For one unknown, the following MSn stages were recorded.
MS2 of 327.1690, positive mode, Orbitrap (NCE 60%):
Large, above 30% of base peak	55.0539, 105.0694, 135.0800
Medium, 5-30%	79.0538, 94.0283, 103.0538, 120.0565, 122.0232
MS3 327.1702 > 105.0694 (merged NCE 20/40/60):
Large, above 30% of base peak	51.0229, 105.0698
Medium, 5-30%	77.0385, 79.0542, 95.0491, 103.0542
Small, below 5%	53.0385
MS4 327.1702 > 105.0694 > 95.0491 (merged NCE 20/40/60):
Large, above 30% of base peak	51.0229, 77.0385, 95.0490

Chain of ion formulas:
C19H23N2O3+ -(C11H14N2O3)-> C8H9+
Question: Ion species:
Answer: [M+H]+
Question: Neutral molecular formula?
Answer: C19H22N2O3
Question: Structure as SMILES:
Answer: C1CC1COc1cc(C(=O)NCCc2ccccc2OC)ccn1
Question: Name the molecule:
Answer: 2-(cyclopropylmethoxy)-N-[2-(2-methoxyphenyl)ethyl]pyridine-4-carboxamide
